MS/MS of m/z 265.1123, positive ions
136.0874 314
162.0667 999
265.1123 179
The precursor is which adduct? [M+H]+
Candidate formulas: C12H16N4OS (+2.0 ppm), C17H13FN2 (-4.7 ppm), C11H20O5S (+7.1 ppm), C13H17N2O2P (+8.6 ppm); 19 CHNOPSFCl formulas within 10 ppm
MolecularFormula: C12H16N4OS
Canonical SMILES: c1(C2CC2)ccc(NC(=O)NCC2CSC2)nn1
MS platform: Bruker timsTOF Pro 2
Collision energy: 20 eV
CCS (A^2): 164.9
